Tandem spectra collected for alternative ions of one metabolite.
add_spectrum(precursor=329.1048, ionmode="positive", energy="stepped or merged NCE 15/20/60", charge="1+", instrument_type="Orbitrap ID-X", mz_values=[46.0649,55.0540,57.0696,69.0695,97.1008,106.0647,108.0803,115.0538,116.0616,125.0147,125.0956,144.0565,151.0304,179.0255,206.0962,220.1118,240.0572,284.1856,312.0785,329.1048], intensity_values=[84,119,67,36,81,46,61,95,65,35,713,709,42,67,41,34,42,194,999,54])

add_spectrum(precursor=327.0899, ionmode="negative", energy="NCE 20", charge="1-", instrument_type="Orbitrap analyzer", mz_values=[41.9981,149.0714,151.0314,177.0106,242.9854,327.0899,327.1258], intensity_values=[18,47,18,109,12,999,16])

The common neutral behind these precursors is 328.0975 from 329.1048 as [M+H]+; 328.0972 from 327.0899 as [M-H]-.
Q: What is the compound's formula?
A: C18H17ClN2O2
Q: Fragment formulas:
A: from the [M+H]+ precursor, 312.0785 C18H15ClNO2+, 179.0255 C10H8ClO+, 116.0616 C9H8+, 115.0538 C9H7+, 57.0696 C4H9+
Q: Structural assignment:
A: Cc1ccc(NC(=O)C2CC2c2ccc(Cl)cc2)cc1C(N)=O
